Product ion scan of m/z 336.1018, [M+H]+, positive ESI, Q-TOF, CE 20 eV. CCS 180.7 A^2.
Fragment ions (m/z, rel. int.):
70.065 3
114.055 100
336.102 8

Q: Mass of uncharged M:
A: 335.0940
Q: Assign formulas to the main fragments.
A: 114.055 C5H8NO2+
Q: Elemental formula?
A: C15H17N3O4S
Q: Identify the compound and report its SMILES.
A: COc1cccc(Cc2nnc(SCCN3CCOC3=O)o2)c1
Q: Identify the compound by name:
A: 3-[2-({5-[(3-methoxyphenyl)methyl]-1,3,4-oxadiazol-2-yl}sulfanyl)ethyl]-1,3-oxazolidin-2-one
